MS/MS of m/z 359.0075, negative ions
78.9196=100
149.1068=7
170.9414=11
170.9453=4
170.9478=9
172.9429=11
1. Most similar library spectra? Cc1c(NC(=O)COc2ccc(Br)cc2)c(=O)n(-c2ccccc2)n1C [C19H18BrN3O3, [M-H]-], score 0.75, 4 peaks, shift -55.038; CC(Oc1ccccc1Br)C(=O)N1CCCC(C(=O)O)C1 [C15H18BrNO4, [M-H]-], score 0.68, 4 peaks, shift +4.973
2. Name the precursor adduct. [M-H]-
3. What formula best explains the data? C13H17BrN2O3S
4. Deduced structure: O=C(NCC(O)COc1ccccc1Br)C1CSCN1
5. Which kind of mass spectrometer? Bruker timsTOF Pro 2
6. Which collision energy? 60 eV
7. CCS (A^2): 174.8
